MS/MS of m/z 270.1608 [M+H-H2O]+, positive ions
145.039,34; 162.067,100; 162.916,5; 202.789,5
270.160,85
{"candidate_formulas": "C9H21N9S (+0.1 ppm), C11H24F3N3S (-0.7 ppm), C16H21N3O2 (+2.5 ppm), C10H23F2N3O4 (-5.5 ppm); 14 CHNOPSFCl formulas within 10 ppm", "formula": "C16H21N3O2", "fragments": "162.067 C8H8N3O+; 145.039 C8H5N2O+", "smiles": "CC1CCC(O)(CNC(=O)c2cc3cccnc3[nH]2)CC1", "instrument": "Bruker timsTOF Pro 2", "collision_energy": "20 eV", "ccs": "164.8"}
